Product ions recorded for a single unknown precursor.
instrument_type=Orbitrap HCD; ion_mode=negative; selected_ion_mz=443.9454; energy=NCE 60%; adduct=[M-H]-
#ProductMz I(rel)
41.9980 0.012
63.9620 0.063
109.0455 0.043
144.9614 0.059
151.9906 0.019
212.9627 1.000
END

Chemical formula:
C16H10Cl2FN3O3S2
Structure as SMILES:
O=C(Nc1nnc(S(=O)(=O)Cc2ccccc2F)s1)c1ccc(Cl)cc1Cl
Structure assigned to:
2,4-dichloro-N-{5-[(2-fluorobenzyl)sulfonyl]-1,3,4-thiadiazol-2-yl}benzamide
